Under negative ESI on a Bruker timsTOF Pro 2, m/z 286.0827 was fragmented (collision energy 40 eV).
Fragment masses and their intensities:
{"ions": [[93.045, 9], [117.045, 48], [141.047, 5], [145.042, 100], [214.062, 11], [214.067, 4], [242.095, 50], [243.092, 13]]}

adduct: [M-H]-
precursor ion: C14H12N3O4-
neutral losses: CO2 (carbon dioxide) to 242.095
formula: C14H13N3O4
smiles: O=C(O)C1CCCN1C(=O)c1cnc2ccccn2c1=O
name: 1-{4-oxo-4H-pyrido[1,2-a]pyrimidine-3-carbonyl}pyrrolidine-2-carboxylic acid
